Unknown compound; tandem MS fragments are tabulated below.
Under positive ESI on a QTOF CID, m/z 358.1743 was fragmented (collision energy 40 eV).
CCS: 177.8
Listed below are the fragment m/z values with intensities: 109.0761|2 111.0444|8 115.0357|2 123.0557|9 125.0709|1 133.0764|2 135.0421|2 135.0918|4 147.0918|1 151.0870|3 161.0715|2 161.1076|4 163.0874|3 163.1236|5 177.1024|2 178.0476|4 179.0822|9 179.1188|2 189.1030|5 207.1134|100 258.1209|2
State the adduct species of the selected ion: [M+H]+
Q: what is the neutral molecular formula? C17H22F3N3O2
SMILES: CCn1ccnc1C1OCCCC1C(=O)N1CC=C(C(F)(F)F)CC1
